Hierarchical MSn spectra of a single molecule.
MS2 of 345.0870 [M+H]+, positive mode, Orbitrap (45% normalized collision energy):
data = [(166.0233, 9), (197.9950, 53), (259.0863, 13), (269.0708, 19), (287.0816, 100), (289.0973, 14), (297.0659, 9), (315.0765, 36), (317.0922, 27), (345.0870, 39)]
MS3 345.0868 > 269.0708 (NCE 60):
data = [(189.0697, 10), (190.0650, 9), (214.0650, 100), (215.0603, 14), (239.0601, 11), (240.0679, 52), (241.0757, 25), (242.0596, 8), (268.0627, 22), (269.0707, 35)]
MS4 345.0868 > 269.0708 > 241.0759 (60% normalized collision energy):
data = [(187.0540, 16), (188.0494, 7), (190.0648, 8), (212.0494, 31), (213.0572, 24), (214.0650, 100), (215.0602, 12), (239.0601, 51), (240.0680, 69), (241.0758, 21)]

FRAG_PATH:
C20H13N2O4+ -(C2H4O3)-> C18H9N2O+ -(CO)-> C17H9N2+
Q: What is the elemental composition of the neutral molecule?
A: C20H12N2O4
Q: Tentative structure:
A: N#Cc1c(-c2ccc3c(c2)OCO3)c2c([nH]c1=O)-c1ccccc1OC2
